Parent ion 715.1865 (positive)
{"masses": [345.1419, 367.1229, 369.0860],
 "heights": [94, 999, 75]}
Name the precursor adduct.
[2M+Na]+
exact_mass_neutral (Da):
346.0987
What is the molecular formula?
C17H18N2O4S
MS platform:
Bruker timsTOF Pro 2
Which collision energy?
20 eV
Collision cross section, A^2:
237.2
